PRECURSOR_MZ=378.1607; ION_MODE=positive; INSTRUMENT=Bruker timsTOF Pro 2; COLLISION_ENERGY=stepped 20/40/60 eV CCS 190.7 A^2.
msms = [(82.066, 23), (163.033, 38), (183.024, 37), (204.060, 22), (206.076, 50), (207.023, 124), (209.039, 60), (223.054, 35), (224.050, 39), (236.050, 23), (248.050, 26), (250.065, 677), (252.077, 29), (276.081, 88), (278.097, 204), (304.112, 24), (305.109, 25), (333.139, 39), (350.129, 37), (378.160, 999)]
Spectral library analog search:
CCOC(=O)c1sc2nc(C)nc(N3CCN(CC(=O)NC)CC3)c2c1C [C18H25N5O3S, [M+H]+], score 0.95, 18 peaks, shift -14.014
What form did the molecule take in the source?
[M+H]+
Elemental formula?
C17H23N5O3S
Which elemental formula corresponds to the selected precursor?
C17H24N5O3S+
Detected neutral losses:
C2H4 (ethylene) to 350.129; CH3NO (formamide (or NH3 + CO)) to 333.139
What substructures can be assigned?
ester, amide, tertiary amine, piperazine, thiophene, pyrimidine
SMILES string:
CCOC(=O)c1sc2nc(C)nc(N3CCN(CC(N)=O)CC3)c2c1C
